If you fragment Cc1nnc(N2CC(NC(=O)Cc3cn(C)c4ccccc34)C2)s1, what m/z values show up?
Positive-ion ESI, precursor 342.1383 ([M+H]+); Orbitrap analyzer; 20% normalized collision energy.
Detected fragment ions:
abundant, 30-100%: 342.138 [C17H20N5OS+] | less abundant, 5-30%: 144.081 [C10H10N+] 154.043 [C6H8N3S+] 171.070 [C6H11N4S+] 197.049 [C7H9N4OS+]
